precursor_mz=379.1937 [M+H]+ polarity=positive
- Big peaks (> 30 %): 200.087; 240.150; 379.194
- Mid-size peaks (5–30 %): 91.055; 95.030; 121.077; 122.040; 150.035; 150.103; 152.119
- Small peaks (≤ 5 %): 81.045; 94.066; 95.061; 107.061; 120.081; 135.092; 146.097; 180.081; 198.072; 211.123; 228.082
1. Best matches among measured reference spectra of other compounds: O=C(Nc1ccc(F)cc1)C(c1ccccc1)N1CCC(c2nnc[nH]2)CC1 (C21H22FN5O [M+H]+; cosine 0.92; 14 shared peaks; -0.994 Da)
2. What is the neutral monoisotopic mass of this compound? 378.1856
3. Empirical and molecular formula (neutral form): C22H23FN4O
4. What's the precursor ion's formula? C22H24FN4O+
5. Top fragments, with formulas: 240.150 C15H18N3+; 200.087 C13H11FN+; 152.119 C8H14N3+; 150.035 C8H5FNO+; 122.040 C7H5FN+
6. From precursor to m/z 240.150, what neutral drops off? C7H6FNO
7. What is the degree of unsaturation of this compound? 13
8. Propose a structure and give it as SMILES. O=C(Nc1ccc(F)cc1)C(c1ccccc1)N1CCC(c2ccn[nH]2)CC1
9. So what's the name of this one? N-(4-fluorophenyl)-2-phenyl-2-[4-(1H-pyrazol-5-yl)piperidin-1-yl]acetamide
10. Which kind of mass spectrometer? Bruker timsTOF Pro 2
11. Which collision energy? 20/40/60 eV combined
12. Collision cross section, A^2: 194.4
